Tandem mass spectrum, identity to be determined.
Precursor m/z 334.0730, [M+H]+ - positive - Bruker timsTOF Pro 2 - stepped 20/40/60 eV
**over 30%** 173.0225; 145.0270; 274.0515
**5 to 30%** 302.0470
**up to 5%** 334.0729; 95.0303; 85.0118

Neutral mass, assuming [M+H]+: 334.0730 - 1.0073 = 333.0657 Da.
Mass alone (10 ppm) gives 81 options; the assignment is C14H14F3NO3S, error +3.2 ppm, RDBE 7.
Identify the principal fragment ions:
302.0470 C13H11F3NO2S+, loss of methanol (CH4O)
274.0515 C12H11F3NOS+, loss of C2H4O2
145.0270 C7H4F3+, loss of C7H11NO3S
Substructures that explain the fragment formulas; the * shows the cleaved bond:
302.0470 *C(=O)C1(NC(=O)c2ccc(C(F)(F)F)cc2)CCSC1
274.0515 *C1(NC(=O)c2ccc(C(F)(F)F)cc2)CCSC1
145.0270 *c1ccc(C(F)(F)F)cc1
These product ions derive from COC(=O)C1(NC(=O)c2ccc(C(F)(F)F)cc2)CCSC1, molecular formula C14H14F3NO3S.
